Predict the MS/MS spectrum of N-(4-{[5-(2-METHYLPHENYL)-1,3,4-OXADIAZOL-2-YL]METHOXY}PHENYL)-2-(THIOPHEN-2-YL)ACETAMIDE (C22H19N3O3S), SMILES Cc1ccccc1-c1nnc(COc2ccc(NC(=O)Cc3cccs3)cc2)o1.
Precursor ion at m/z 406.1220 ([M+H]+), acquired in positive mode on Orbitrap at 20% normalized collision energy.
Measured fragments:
BIG PEAKS (above 30% of base peak) at m/z 406.1218, 282.1238, 173.0709, 117.0697.
MID-SIZE PEAKS (5-30%) at m/z 297.0692, 271.0541, 269.0742, 257.0746, 233.0505, 174.0787, 147.0551, 136.0755, 125.0054, 119.0489, 97.0105.
